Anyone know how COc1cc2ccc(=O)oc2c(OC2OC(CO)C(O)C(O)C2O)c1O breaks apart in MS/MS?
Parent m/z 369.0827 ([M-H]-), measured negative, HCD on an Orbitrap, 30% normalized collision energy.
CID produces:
S [above 30% of base peak]	207.029
M [5-30%]	192.006 206.022 369.080
W [below 5%]	300.026
